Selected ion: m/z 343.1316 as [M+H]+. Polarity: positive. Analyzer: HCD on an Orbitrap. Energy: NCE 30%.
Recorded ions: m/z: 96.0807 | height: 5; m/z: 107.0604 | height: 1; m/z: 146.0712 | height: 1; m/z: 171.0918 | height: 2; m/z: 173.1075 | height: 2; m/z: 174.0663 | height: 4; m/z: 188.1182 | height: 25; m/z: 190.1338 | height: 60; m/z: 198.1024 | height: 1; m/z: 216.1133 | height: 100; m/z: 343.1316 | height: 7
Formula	C18H19ClN4O
Groups	aniline nitrogen, urea, benzene ring, pyridine, pyrrolidine, aryl chloride
Name	N-(2-chlorophenyl)-5-(pyridin-2-yl)-octahydropyrrolo[3,4-b]pyrrole-1-carboxamide
Smiles	O=C(Nc1ccccc1Cl)N1CCC2CN(c3ccccn3)CC21
